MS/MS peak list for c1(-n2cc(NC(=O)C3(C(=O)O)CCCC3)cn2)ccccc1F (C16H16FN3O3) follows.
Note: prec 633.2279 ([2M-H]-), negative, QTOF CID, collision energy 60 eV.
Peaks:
245.1096/100
176.0635/74
149.0525/55
225.1038/26
197.1089/9
156.0564/3
95.0294/2
Ion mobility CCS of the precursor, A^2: 253.5
